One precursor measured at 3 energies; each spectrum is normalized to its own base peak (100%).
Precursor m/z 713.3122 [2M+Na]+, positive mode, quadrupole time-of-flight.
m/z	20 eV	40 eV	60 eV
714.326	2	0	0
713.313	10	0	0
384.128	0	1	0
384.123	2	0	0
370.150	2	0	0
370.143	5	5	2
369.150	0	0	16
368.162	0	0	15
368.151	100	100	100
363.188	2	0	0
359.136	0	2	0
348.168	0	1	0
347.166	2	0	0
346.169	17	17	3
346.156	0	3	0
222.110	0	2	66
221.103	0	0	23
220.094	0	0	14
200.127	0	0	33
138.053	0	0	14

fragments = 368.151 C16H27NNaO5S+, 222.110 C10H17NNaO3+, 220.094 C10H15NNaO3+, 138.053 C5H9NNaO2+
formula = C16H27NO5S
smiles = CC(C)C(C(=O)N1CCC(C(=O)O)C1)S(=O)(=O)C1CCCCC1
name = 1-[2-(cyclohexanesulfonyl)-3-methylbutanoyl]pyrrolidine-3-carboxylic acid
